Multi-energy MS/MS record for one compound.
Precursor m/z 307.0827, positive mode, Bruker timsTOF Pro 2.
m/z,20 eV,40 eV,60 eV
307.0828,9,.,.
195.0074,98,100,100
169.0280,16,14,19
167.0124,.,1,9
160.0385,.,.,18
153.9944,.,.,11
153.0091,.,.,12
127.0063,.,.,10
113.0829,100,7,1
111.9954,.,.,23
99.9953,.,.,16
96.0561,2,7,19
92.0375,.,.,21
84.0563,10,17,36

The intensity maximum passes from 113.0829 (C4H9N4+) at low energy to 195.0074 (C7H4ClN4O+) at high energy.
Precursor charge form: [M+H]+. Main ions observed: 195.0074 C7H4ClN4O+; 169.0280 C6H6ClN4+; 113.0829 C4H9N4+; 96.0561 C4H6N3+; 84.0563 C3H6N3+. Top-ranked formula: C11H11ClN8O. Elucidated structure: c1cc(Cl)cc2nc(NC(=O)NCc3nncn3C)nn12.
